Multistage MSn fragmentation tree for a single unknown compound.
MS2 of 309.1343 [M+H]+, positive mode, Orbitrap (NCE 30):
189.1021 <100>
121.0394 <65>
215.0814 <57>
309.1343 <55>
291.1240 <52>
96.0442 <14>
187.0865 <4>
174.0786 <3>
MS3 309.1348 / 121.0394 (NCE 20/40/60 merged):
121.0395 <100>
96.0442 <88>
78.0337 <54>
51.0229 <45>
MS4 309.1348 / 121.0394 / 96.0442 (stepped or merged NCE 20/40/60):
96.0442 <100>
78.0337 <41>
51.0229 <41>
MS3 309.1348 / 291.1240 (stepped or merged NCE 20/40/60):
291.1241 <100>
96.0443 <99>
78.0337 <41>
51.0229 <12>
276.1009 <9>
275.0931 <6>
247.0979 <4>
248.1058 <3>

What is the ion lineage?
C17H17N4O2+, minus C11H12N2O gives C6H5N2O+
C17H17N4O2+, minus H2O gives C17H15N4O+
formula: C17H16N4O2
smiles: COc1ccc(-c2cc(C(=O)Nc3ccccn3)n(C)n2)cc1
name: EiM08-38451
